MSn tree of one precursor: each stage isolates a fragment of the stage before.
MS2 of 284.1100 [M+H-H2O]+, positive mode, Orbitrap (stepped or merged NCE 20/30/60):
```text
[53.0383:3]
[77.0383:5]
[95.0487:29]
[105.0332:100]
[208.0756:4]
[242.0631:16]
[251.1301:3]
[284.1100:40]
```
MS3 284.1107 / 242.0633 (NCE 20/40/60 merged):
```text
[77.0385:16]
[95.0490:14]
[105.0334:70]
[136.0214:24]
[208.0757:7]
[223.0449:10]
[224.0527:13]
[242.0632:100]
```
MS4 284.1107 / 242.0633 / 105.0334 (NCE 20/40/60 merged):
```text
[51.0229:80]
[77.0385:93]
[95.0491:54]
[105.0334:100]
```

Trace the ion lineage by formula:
C17H18NOS+, minus C3H6 gives C14H12NOS+, minus C7H7NS gives C7H5O+
Formula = C17H19NO2S
Smiles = C(C(=O)c1ccccc1)C(O)c1cccn(C(C)C)c1=S
Name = 3-hydroxy-3-(1-isopropyl-2-thioxo-1,2-dihydro-3-pyridinyl)-1-phenyl-1-propanone
